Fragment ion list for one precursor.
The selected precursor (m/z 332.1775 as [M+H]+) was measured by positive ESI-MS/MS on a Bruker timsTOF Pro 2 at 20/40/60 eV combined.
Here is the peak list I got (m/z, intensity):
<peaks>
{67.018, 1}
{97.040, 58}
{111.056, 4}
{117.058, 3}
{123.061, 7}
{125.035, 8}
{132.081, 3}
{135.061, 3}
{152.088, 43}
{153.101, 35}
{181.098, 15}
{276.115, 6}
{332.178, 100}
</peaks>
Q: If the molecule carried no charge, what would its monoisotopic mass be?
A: 331.1696
Q: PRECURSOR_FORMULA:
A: C18H23FN3O2+
Q: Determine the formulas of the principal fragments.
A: 153.101 C8H13N2O+; 152.088 C9H11FN+; 97.040 C4H5N2O+
Q: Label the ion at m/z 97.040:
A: C4H5N2O+
Q: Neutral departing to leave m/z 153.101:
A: C10H10FNO
Q: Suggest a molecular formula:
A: C18H22FN3O2
Q: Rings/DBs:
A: 9
Q: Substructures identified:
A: amide, benzene ring, pyrazole, aryl fluoride
Q: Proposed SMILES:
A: CC(C)Cn1[nH]c(CC(=O)N2CCc3ccc(F)cc3C2)cc1=O
